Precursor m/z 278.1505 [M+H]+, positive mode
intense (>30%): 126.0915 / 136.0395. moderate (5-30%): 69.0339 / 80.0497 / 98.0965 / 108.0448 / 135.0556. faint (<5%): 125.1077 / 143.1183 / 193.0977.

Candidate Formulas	C14H19N3O3 (+2.1 ppm), C12H21F2N3S (+2.9 ppm), C9H20ClN7O (+5.2 ppm), C14H22ClF2N (+8.4 ppm); 11 CHNOPSFCl formulas within 10 ppm
Formula	C14H19N3O3
Groups	amide, lactam, pyridine
Smiles	Cc1ccc(C(=O)NC(C)CN2CCCC2=O)c(=O)[nH]1
Instrument	Bruker timsTOF Pro 2
Collision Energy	40 eV
Ccs	162.7
